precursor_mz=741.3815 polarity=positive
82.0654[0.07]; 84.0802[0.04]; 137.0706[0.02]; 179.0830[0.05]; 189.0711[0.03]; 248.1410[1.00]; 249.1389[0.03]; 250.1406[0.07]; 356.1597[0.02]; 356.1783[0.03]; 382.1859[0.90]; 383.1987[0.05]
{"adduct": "[2M+Na]+", "formula": "C18H25N5O3", "fragments": "382.1859 C18H25N5NaO3+, 84.0802 C5H10N+, 82.0654 C5H8N+", "groups": "amide; tertiary amine; pyridine; pyrrolidine", "smiles": "CCCc1nc(CN2CCC(Oc3ccnc(CNC(C)=O)c3)C2)no1", "instrument": "Bruker timsTOF Pro 2", "collision_energy": "stepped 20/40/60 eV", "ccs": "268.9"}
